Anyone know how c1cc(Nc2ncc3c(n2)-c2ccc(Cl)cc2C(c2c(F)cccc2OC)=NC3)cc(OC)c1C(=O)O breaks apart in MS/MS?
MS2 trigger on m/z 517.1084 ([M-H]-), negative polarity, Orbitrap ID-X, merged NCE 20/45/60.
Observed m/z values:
136.020 2 C7H3FNO-
305.035 2
306.043 3 C17H9ClN3O-
422.056 9
422.117 4
442.063 5
457.086 39 C25H15ClFN4O2-
458.095 3
473.117 14 C26H19ClFN4O2-
501.076 8 C26H15ClFN4O4-
517.107 100 C27H19ClFN4O4-
